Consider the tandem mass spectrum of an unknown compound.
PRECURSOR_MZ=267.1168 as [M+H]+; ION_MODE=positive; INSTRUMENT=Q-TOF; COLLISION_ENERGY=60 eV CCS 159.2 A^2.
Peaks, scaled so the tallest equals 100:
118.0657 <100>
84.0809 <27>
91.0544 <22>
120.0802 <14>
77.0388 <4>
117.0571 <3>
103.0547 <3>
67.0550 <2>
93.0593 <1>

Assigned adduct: [M+H]+. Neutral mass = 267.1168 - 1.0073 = 266.1095 Da.
Accurate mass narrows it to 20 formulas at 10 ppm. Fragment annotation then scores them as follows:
C11H12F2N6 +1.4 ppm, 99%
C13H18N2O2S +2.3 ppm, 100%
C8H13F3N6O -2.9 ppm, 42%
Tie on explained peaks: C13H18N2O2S vs C11H12F2N6. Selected C13H18N2O2S at +2.3 ppm, RDBE 6.
Fragment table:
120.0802 C8H10N+, loss of C5H9NO2S
118.0657 C8H8N+, loss of C5H11NO2S
117.0571 C8H7N+, loss of C5H12NO2S
103.0547 C8H7+, loss of C5H12N2O2S
91.0544 C7H7+, loss of C6H12N2O2S; benzyl/tropylium
84.0809 C5H10N+, loss of C8H9NO2S; tetrahydropyridinium (piperidine type)
77.0388 C6H5+, loss of C7H14N2O2S; phenyl
Substructure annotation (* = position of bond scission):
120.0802 *N1CCc2ccccc21
118.0657 *N1CCc2ccccc21
117.0571 *N1CCc2ccccc21
103.0547 *CCc1ccccc1*
Identified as O=S(=O)(C1CCCNC1)N1CCc2ccccc21 (molecular formula C13H18N2O2S).
